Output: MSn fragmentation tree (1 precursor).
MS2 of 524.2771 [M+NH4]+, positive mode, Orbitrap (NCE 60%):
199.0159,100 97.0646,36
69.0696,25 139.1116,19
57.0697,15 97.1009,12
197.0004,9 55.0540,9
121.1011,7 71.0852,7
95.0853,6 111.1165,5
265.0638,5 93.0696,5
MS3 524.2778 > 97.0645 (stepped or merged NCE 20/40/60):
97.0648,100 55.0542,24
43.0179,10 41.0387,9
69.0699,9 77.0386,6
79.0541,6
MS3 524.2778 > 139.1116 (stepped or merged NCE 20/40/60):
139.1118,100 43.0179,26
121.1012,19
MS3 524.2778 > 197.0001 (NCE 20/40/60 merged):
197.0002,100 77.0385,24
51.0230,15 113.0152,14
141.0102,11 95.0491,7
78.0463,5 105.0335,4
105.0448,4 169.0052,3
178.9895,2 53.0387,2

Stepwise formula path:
C28H43ClNO6+ -(C22H34ClNO5)-> C6H9O+
C28H43ClNO6+ -(C19H28ClNO5)-> C9H15O+
C28H43ClNO6+ -(C19H37NO3)-> C9H6ClO3+
formula	C28H39ClO6
smiles	CC(=CCc1c(O)c(Cl)c(C)c(C=O)c1O)C(CC1(C)C(C)CCC(=O)C1C)OC(=O)CC(C)C
name	Cylindrol A4
reported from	Thelonectria lucida
